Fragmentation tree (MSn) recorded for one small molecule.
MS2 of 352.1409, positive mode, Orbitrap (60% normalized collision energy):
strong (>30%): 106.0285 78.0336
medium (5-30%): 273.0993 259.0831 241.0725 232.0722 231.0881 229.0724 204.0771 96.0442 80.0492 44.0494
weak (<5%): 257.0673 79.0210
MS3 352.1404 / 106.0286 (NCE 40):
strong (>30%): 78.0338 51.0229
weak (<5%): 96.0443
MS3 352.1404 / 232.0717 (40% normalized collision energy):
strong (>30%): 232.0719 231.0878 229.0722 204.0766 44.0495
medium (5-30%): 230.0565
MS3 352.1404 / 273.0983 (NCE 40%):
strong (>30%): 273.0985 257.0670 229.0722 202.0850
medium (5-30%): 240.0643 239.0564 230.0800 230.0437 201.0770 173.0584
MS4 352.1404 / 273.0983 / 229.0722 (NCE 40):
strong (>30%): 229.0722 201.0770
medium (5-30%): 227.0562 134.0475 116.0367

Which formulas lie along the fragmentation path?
C18H18N5O3+, minus C12H14N4O2 gives C6H4NO+
C18H18N5O3+, minus C7H8N2 gives C11H10N3O3+
C18H18N5O3+, minus C5H5N gives C13H13N4O3+, minus C2H4O gives C11H9N4O2+
Adduct	[M+H]+
Formula	C18H17N5O3
Smiles	c12nc(=NC(=O)c3cccnc3)n3c(c1ccc(OC)c2OC)NCC3
Name	PIK-90
